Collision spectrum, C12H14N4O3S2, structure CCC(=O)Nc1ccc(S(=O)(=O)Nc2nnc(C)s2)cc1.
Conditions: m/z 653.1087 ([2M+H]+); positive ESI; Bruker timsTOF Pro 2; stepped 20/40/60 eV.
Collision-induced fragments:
#m/z (Th)  height
108.045  88
148.076  226
156.012  110
327.058  999
Collision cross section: 243.2
